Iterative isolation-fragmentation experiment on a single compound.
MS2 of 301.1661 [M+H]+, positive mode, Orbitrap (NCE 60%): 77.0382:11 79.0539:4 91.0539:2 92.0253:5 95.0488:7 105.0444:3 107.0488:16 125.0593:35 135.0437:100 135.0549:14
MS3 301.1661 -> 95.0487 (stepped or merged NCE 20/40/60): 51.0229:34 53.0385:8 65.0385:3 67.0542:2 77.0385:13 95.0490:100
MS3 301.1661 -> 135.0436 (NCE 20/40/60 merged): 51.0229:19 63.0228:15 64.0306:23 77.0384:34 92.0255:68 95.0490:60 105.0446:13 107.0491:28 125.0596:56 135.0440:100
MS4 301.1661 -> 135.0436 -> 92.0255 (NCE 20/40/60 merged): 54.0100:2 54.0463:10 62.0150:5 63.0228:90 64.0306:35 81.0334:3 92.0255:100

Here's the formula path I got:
C16H21N4O2+ -(C10H14N4O)-> C6H7O+
C16H21N4O2+ -(C8H14N4)-> C8H7O2+ -(C2H3O)-> C6H4O+
1. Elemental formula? C16H20N4O2
2. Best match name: 7-(3-METHOXYBENZOYL)-3-(PROPAN-2-YL)-5H,6H,7H,8H-[1,2,4]TRIAZOLO[4,3-A]PYRAZINE
3. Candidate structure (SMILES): COc1cccc(C(=O)N2CCn3c(nnc3C(C)C)C2)c1
